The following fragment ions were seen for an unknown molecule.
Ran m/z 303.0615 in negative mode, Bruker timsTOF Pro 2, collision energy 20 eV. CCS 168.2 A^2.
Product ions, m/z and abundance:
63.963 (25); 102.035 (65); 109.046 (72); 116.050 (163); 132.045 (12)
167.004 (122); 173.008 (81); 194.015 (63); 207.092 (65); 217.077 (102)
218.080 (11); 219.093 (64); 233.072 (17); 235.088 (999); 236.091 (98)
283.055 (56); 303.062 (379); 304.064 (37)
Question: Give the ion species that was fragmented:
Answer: [M-H]-
Question: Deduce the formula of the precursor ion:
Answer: C15H12FN2O2S-
Question: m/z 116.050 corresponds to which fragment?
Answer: C8H6N-
Question: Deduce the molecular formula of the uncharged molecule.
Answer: C15H13FN2O2S
Question: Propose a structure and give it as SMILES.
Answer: N#Cc1cccc(CNS(=O)(=O)Cc2ccccc2F)c1
